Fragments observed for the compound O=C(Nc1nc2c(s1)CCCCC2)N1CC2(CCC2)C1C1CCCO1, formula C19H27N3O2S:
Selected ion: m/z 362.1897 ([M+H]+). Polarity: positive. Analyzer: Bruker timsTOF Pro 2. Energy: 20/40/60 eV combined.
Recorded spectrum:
79.055|3
81.071|5
91.055|3
93.071|4
109.066|6
138.998|3
151.113|11
168.140|48
169.081|13
195.060|100
292.149|3
362.190|80
CCS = 188.9
